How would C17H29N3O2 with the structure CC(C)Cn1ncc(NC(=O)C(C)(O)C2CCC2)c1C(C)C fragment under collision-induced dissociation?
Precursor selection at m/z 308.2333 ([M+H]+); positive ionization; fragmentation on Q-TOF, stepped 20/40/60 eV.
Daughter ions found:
m/z;Intensität;Zuordnung
81.070;0.039;C6H9+
110.035;0.212;
152.083;0.412;C7H10N3O+
192.114;0.025;C10H14N3O+
208.145;0.434;C11H18N3O+
290.224;0.034;C17H28N3O+
308.234;1.000;C17H30N3O2+
Ion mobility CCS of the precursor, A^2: 180.8
